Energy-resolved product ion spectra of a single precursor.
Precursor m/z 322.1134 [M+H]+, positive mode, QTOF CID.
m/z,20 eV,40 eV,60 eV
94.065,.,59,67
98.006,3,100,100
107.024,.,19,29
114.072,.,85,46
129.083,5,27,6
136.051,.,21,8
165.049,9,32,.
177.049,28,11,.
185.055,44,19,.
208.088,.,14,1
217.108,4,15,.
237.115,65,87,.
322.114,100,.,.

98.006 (C4H4NS+) becomes the base peak at high energy, while 322.114 (C14H17FN5OS+) holds that role at low energy.
Fragmentation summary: 237.115 C11H14FN4O+, 217.108 C11H13N4O+, 208.088 C10H11FN3O+, 185.055 C8H10FN2S+, 136.051 C6H6N3O+, 129.083 C6H10FN2+, 114.072 C6H9FN+, 107.024 C5H3N2O+. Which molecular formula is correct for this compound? C14H16FN5OS. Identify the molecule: N-{[(2S,4S)-4-fluoro-1-[(1,3-thiazol-2-yl)methyl]pyrrolidin-2-yl]methyl}pyridazine-4-carboxamide. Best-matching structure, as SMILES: O=C(NCC1CC(F)CN1Cc1nccs1)c1ccnnc1.
